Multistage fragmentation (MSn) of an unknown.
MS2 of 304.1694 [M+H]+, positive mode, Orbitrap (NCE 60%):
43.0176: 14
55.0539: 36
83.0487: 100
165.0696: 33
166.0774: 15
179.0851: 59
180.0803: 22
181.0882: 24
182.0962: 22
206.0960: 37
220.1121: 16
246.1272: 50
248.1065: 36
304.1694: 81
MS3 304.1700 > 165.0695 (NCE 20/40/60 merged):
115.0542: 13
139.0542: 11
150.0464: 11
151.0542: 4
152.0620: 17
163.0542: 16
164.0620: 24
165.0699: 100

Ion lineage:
C21H22NO+ -(C8H13NO)-> C13H9+
formula: C21H21NO
smiles: c12ccccc1-c1ccc(NC3=CC(=O)CC(C)(C)C3)cc1C2
